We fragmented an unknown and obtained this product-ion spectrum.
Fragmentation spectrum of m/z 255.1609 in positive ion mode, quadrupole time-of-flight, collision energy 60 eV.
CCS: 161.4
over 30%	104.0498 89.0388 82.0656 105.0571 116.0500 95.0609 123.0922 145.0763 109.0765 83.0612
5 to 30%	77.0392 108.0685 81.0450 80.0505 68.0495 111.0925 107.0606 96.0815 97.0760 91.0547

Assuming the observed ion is [M+H]+, M is 255.1609 - 1.0073 = 254.1536 Da.
Filtering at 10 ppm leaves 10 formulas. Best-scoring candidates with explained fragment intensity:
C15H18N4 +1.9 ppm, 100%
C12H19FN4O -2.6 ppm, 87%
C14H23ClN2 -5.3 ppm, 60%
The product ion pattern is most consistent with C15H18N4 (mass error +1.9 ppm, RDBE 9).
Peak-by-peak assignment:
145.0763 C9H9N2+, loss of C6H10N2
123.0922 C7H11N2+, loss of C8H8N2
116.0500 C8H6N+, loss of C7H13N3
109.0765 C6H9N2+, loss of C9H10N2
105.0571 C7H7N+, loss of C8H12N3
104.0498 C7H6N+, loss of C8H13N3
95.0609 C5H7N2+, loss of C10H12N2
89.0388 C7H5+, loss of C8H14N4
83.0612 C4H7N2+, loss of C11H12N2
Rough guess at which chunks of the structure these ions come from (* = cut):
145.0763 *CNc1ccc(CC#N)cc1
123.0922 *Cc1cn(C)nc1CC
116.0500 *c1ccc(CC#N)cc1
109.0765 *c1cn(C)nc1CC
So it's CCc1nn(C)cc1CNc1ccc(CC#N)cc1, which fits C15H18N4.
